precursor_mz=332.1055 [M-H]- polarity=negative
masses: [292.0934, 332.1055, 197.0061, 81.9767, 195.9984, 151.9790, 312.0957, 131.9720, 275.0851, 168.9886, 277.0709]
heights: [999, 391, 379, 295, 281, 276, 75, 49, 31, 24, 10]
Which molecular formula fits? C14H18F3N3OS
Best-matching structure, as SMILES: CN(Cc1nc(C(F)(F)F)cs1)C(=O)NCC1CC=CCC1
Instrument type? Bruker timsTOF Pro 2
Which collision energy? stepped 20/40/60 eV
CCS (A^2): 172.8
